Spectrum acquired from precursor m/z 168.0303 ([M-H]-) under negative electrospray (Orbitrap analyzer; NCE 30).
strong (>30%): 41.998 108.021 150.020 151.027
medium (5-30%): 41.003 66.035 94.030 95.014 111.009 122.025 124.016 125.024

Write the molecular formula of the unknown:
C7H7NO4
Anyone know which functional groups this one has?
amide, phenol, benzene ring
Annotation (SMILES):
O=C(NO)c1ccc(O)c(O)c1
Name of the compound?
Didox
